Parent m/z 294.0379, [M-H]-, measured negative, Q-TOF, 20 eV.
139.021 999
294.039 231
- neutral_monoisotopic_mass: 295.0449
- Candidate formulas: C12H13N3O2S2 (+0.9 ppm), C9H11F6NOS (-4.7 ppm), C10H4F3N7O (+7.6 ppm); 59 CHNOPSFCl formulas within 10 ppm
- Formula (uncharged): C12H13N3O2S2
- Annotate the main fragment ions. 139.021 C7H7OS-
- Precursor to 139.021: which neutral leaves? C5H5N3OS
- rdbe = 8
- Groups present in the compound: ester, methoxy, thioether, thiophene
- Can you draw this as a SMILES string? C1CC1c1nnc(SCc2cc(C(=O)OC)cs2)[nH]1
